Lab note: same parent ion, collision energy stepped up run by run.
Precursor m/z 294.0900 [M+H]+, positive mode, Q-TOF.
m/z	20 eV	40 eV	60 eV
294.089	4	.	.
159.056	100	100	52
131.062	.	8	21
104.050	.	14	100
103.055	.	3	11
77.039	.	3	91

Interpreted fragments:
159.056 C9H7N2O+; 131.062 C8H7N2+; 77.039 C6H5+
Predicted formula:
C13H15N3O3S
Predicted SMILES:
Cc1ccc2[nH]nc(C(=O)N3CCS(=O)(=O)CC3)c2c1
